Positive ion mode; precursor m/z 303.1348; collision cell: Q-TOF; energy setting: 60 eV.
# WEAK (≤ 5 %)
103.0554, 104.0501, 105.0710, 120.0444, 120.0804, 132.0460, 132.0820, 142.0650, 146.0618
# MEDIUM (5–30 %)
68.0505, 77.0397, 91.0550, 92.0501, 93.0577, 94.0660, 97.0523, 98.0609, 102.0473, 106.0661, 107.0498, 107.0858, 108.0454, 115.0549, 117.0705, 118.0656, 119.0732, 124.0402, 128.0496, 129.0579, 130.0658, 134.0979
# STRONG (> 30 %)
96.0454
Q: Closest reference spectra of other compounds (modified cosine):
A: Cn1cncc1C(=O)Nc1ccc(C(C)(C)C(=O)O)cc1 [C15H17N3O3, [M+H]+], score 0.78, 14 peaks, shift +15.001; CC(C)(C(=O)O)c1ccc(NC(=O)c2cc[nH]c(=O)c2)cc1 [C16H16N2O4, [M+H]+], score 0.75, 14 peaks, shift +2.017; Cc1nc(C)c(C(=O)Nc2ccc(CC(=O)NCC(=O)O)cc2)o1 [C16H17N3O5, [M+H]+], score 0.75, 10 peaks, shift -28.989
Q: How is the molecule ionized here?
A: [M+H]+
Q: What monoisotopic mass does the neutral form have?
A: 302.1267
Q: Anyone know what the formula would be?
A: C16H18N2O4
Q: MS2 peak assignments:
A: 134.0979 C9H12N+, 124.0402 C6H6NO2+, 118.0656 C8H8N+, 115.0549 C9H7+, 98.0609 C5H8NO+, 96.0454 C5H6NO+, 77.0397 C6H5+, 68.0505 C4H6N+
Q: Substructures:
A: carboxylic acid, amide, benzene ring
Q: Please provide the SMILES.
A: Cc1nc(C)c(C(=O)Nc2ccc(C(C)(C)C(=O)O)cc2)o1
